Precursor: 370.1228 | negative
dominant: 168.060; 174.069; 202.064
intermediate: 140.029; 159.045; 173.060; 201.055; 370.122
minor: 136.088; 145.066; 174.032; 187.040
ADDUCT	[M-H]-
CANDIDATE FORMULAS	C11H22F5N3O3S (-0.3 ppm), C19H21N3O3S (-0.8 ppm), C15H24ClF2NO5 (-2.8 ppm); 95 CHNOPSFCl formulas within 10 ppm
FORMULA	C19H21N3O3S
FRAGMENTS	201.055 C12H9O3-, 173.060 C11H9O2-, 168.060 C7H10N3S-, 159.045 C10H7O2-, 140.029 C5H6N3S-
RDBE	11
SMILES	CCc1cc2c(CSc3nnc(C4CC4)n3CC)cc(=O)oc2cc1O
INSTRUMENT	Bruker timsTOF Pro 2
COLLISION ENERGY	40 eV
CCS	183.6
